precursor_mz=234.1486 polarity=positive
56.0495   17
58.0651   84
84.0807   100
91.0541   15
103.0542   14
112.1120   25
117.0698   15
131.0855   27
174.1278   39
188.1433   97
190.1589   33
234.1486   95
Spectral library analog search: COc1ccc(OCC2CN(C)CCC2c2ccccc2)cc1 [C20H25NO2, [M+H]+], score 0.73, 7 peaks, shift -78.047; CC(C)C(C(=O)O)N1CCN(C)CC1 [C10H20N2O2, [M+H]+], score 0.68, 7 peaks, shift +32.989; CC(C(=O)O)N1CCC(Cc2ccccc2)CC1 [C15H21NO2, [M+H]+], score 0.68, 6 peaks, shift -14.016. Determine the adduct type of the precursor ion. [M+H]+. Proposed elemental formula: C14H19NO2. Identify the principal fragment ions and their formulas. 190.1589 C13H20N+, 188.1433 C13H18N+, 174.1278 C12H16N+, 131.0855 C10H11+, 112.1120 C7H14N+, 84.0807 C5H10N+, 58.0651 C3H8N+, 56.0495 C3H6N+. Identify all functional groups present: carboxylic acid, tertiary amine, benzene ring, piperidine. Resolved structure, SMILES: c1(C2(C(=O)O)CCN(CC)CC2)ccccc1. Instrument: Orbitrap ID-X. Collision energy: 45% (normalized).
